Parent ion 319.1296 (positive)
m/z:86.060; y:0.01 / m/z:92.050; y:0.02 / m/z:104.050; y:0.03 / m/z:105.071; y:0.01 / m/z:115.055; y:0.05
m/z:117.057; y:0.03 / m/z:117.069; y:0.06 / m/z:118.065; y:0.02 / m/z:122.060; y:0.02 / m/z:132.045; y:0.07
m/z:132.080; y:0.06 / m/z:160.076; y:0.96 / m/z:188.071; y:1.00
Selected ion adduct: [M+H]+
Formula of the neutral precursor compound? C16H18N2O5
Ion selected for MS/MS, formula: C16H19N2O5+
Can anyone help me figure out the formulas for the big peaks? 188.071 C11H10NO2+, 160.076 C10H10NO+, 132.080 C9H10N+, 132.045 C8H6NO+, 117.069 C9H9+
Anyone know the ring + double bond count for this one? 9
Which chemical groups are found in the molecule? carboxylic acid, amide, lactam, benzene ring
Which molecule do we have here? rac-(2R,3S)-3-[3-(2-oxopyrrolidin-1-yl)benzamido]oxolane-2-carboxylic acid
2D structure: O=C1CCCN1c1cccc(C(=O)NC2CCOC2C(=O)O)c1
Which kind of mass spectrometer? Bruker timsTOF Pro 2
Which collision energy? 40 eV
Collision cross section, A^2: 173.2
